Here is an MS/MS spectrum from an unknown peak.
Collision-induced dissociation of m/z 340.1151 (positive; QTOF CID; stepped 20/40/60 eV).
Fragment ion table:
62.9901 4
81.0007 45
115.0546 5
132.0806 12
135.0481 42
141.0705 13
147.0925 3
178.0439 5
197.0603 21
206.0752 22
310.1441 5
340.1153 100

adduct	[M+H]+
formula	C15H21N3O2S2
smiles	CCc1ccc(-c2nnc(SCC(C)CS(C)(=O)=O)[nH]2)cc1
